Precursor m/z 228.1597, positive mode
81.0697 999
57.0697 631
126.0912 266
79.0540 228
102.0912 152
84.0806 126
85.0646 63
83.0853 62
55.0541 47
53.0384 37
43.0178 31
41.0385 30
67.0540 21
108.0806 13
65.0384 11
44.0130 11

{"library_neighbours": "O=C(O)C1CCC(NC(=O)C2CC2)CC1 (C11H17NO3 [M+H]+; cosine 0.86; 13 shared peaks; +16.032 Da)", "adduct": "[M+H]+", "candidate_formulas": "C12H21NO3 (+1.2 ppm)", "formula": "C12H21NO3", "precursor_ion": "C12H22NO3+", "smiles": "CC(C)(C)C(=O)NC1CCC(C(=O)O)CC1", "instrument": "Orbitrap ID-X", "collision_energy": "NCE 60%"}
